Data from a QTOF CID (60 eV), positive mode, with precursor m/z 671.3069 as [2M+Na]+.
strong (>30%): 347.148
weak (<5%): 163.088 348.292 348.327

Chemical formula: C18H20N4O2. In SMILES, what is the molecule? CN(Cc1cccc(C#N)c1)C(=O)c1cn(C)nc1C1CCOC1.
